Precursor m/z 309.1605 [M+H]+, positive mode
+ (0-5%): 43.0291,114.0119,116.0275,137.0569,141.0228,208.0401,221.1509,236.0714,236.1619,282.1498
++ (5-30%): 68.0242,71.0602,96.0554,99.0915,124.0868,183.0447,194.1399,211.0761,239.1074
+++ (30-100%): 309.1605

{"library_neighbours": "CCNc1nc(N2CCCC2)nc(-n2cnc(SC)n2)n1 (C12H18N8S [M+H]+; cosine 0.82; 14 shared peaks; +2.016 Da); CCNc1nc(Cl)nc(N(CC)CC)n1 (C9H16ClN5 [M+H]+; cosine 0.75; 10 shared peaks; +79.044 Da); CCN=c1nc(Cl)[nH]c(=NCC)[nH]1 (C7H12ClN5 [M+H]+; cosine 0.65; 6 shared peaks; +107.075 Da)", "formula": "C12H20N8S", "smiles": "CCNc1nc(N(CC)CC)nc(-n2cnc(SC)n2)n1", "name": "N2,N2,N4-TRIETHYL-6-[3-(METHYLSULFANYL)-1H-1,2,4-TRIAZOL-1-YL]-1,3,5-TRIAZINE-2,4-DIAMINE", "instrument": "Orbitrap ID-X", "collision_energy": "NCE 20/45/60 merged"}
